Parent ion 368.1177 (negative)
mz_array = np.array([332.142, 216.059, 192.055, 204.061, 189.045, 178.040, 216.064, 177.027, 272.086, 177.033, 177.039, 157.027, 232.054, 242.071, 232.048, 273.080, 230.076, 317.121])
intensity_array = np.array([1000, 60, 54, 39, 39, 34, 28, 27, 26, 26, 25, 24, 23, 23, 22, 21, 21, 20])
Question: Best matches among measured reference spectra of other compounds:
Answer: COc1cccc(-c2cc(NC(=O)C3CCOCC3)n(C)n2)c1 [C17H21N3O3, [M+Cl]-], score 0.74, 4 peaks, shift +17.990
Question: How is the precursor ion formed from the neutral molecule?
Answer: [M+Cl]-
Question: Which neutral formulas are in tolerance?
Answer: C17H20FN3O3 (-1.7 ppm), C18H24NO3P (-3.2 ppm), C17H23ClF3N (+3.6 ppm), C19H24ClNO2 (-3.8 ppm), C9H25ClFN7OS (-9.3 ppm); 47 CHNOPSFCl formulas within 10 ppm
Question: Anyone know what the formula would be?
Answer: C17H20FN3O3
Question: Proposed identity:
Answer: N-{2,6-dioxaspiro[4.5]decan-9-yl}-8-fluoro-7-methoxyquinazolin-4-amine
Question: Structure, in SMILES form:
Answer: COc1ccc2c(NC3CCOC4(CCOC4)C3)ncnc2c1F
Question: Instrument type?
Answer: Bruker timsTOF Pro 2
Question: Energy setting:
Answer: 20/40/60 eV combined
Question: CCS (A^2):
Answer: 264.3
